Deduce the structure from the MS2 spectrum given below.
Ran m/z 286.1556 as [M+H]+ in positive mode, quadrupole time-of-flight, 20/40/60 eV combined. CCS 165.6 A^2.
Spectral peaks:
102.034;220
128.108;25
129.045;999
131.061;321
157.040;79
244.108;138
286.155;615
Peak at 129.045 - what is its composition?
C8H5N2+
List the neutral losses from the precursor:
C3H6 (propene) to 244.108
Based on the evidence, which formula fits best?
C16H19N3O2
Enter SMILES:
CC(C)OC1CCN(C(=O)c2nccc3cccnc23)C1
